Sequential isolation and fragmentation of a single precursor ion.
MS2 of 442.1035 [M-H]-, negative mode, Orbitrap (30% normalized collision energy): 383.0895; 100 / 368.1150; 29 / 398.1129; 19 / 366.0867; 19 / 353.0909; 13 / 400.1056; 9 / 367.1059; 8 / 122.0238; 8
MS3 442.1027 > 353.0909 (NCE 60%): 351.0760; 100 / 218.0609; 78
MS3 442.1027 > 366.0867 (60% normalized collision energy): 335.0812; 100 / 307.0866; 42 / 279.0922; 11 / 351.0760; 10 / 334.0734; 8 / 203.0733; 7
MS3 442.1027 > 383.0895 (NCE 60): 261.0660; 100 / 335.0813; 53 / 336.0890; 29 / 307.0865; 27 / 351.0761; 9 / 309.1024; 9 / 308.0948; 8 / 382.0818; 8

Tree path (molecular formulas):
C24H16N3O6- -(C2H4O3)-> C22H12N3O3-
formula: C24H17N3O6
name: QNZ46
smiles: COc1ccc2nc(C=Cc3cccc([N+](=O)[O-])c3)n(-c3ccc(C(=O)O)cc3)c(=O)c2c1
